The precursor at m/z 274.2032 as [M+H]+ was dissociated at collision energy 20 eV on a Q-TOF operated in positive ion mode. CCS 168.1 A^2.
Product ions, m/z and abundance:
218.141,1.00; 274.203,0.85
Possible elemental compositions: C12H24FN5O (-2.1 ppm), C15H23N5 (+2.1 ppm), C14H28ClN3 (-4.6 ppm), C14H27NO4 (+7.0 ppm). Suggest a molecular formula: C15H23N5. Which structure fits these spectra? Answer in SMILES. CC1CCN(c2ncnc3c2cnn3C(C)(C)C)CC1. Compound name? 1-{1-tert-butyl-1H-pyrazolo[3,4-d]pyrimidin-4-yl}-4-methylpiperidine.
